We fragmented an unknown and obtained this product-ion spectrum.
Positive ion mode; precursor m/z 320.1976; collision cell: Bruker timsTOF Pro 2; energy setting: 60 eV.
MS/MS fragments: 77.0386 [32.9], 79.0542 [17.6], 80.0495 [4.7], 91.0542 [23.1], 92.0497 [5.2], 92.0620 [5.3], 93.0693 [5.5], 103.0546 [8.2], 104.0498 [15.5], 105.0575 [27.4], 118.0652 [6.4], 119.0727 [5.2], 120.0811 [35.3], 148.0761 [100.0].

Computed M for [M+H]+: 320.1976 - 1.0073 = 319.1903
Within 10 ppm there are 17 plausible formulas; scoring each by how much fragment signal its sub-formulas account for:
C17H25N3O3 +2.3 ppm, 96%
C15H22FN7 -5.5 ppm, 62%
C17H25F4N -6.2 ppm, 52%
Fragment-based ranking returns C17H25N3O3; error = +2.3 ppm, RDBE = 7.
With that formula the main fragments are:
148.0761 C9H10NO+, loss of C8H16N2O2
120.0811 C8H10N+, loss of C9H16N2O3
105.0575 C7H7N+, loss of C10H19N2O3
91.0542 C7H7+, loss of C10H19N3O3
77.0386 C6H5+, loss of C11H21N3O3; phenyl
Matched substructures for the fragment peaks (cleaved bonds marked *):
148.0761 *C(=O)c1ccc(N(C)C)cc1
120.0811 *c1ccc(N(C)C)cc1
77.0386 *c1ccc(*)cc1
The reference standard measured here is 4-[4-(dimethylamino)benzoyl]-1-(2-methoxyethyl)-1,4-diazepan-2-one, C17H25N3O3, COCCN1CCCN(C(=O)c2ccc(N(C)C)cc2)CC1=O.
